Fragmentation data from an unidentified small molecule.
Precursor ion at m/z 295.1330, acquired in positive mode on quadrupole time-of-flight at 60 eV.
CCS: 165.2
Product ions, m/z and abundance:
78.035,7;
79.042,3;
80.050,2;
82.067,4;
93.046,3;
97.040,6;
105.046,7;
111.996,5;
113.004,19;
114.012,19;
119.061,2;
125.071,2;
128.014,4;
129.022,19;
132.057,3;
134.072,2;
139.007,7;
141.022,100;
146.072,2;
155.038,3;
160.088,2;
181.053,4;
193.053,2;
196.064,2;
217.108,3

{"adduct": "[M+H]+", "formula": "C14H19ClN4O", "smiles": "CC(C)N1C(=O)NC2CN(c3ccncc3Cl)CCC21"}
